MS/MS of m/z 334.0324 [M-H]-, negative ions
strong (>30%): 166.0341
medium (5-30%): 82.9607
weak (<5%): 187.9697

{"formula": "C13H15ClFNO4S", "fragments": "166.0341 C5H9FNO2S-", "smiles": "Cc1c(Cl)cc(S(=O)(=O)N2CCCC(F)C2)cc1C(=O)O", "instrument": "Bruker timsTOF Pro 2", "collision_energy": "40 eV", "ccs": "173.2"}
